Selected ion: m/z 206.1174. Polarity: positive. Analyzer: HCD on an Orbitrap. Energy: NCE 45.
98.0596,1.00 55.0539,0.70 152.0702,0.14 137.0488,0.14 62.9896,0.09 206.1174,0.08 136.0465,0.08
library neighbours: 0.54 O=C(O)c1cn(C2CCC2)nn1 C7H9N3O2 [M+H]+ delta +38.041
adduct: [M+H-H2O]+
candidate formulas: C10H19F2NS (+0.3 ppm), C12H17NO3 (-0.7 ppm), C7H18ClN5O (+3.1 ppm), C6H18N5O2P (+3.9 ppm)
formula: C12H17NO3
precursor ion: C12H16NO2+
fragments: 152.0702 C8H10NO2+, 98.0596 C5H8NO+, 55.0539 C4H7+
groups: carboxylic acid, amide, pyrrolidine
smiles: O=C(O)C1CC=CCC1C(=O)N1CCCC1
